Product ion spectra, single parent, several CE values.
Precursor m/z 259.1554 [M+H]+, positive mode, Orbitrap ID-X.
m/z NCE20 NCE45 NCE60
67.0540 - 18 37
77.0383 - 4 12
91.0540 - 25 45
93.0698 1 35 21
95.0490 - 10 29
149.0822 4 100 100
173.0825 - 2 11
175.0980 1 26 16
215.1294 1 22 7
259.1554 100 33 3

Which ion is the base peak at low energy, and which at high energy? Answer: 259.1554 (C14H19N4O+) and 149.0822 (C7H9N4+), respectively.
1. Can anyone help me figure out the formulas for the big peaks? 215.1294 C12H15N4+; 175.0980 C9H11N4+; 173.0825 C9H9N4+; 149.0822 C7H9N4+; 95.0490 C6H7O+; 93.0698 C7H9+; 91.0540 C7H7+; 77.0383 C6H5+
2. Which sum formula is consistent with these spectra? C14H18N4O
3. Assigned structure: Cc1nnc(N2C3CCC2CC(O)C3)c(C#N)c1C
